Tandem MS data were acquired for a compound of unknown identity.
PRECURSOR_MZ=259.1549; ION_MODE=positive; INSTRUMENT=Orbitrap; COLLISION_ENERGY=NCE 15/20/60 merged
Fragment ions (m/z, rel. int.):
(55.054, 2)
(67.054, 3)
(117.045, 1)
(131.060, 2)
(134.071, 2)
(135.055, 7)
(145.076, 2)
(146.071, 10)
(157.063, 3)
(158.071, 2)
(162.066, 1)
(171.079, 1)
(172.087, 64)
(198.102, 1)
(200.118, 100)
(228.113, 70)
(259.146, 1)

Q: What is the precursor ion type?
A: [M+H]+
Q: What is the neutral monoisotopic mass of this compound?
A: 258.1481
Q: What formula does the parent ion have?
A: C14H19N4O+
Q: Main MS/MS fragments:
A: 228.113 C13H14N3O+; 200.118 C12H14N3+; 172.087 C10H10N3+; 146.071 C8H8N3+
Q: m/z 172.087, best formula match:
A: C10H10N3+
Q: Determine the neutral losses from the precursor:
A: CH5N (methylamine) to 228.113
Q: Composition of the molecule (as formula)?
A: C14H18N4O
Q: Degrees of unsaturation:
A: 8
Q: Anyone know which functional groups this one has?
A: amide; aniline nitrogen; nitrile; pyridine; piperidine
Q: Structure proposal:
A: CNC(=O)C1CCCCN1c1ccc(C#N)c(C)n1
